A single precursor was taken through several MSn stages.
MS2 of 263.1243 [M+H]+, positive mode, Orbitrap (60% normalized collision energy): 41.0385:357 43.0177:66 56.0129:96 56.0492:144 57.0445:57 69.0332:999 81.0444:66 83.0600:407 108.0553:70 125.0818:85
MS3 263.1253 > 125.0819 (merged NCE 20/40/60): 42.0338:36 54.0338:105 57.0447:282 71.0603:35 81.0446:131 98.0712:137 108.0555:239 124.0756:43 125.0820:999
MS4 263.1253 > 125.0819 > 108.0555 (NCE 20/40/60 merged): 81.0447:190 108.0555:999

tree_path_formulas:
C11H15N6O2+ -(C6H6N2O2)-> C5H9N4+ -(H3N)-> C5H6N3+
Question: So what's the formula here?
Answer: C11H14N6O2
Question: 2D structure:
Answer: Cc1nc(Cn2nnc(NC(=O)C3CC3)c2C)no1
